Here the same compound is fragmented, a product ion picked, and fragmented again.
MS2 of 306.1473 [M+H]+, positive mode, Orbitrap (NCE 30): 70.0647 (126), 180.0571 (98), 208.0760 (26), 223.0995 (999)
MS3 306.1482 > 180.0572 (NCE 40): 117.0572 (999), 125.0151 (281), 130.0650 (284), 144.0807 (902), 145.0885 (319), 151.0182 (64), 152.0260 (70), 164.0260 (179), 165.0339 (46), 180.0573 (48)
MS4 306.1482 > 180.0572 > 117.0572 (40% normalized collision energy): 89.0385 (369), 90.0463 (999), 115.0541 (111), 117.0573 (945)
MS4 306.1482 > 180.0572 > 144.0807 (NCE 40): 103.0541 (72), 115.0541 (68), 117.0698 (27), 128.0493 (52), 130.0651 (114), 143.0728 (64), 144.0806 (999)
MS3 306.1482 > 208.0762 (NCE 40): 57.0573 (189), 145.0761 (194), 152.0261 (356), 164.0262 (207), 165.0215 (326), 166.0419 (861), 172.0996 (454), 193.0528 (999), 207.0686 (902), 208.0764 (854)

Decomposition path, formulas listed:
C15H21ClN5+ -(C5H10N4)-> C10H11ClN+ -(C2H4Cl)-> C8H7N+
C15H21ClN5+ -(C5H10N4)-> C10H11ClN+ -(ClH)-> C10H10N+
C15H21ClN5+ -(C4H8N3)-> C11H13ClN2+
From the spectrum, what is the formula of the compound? C15H20ClN5. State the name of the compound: 1-(5-chloro-2-methylphenyl)-4-[(4-methyl-4H-1,2,4-triazol-3-yl)methyl]piperazine. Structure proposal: Cc1ccc(Cl)cc1N1CCN(Cc2nncn2C)CC1.
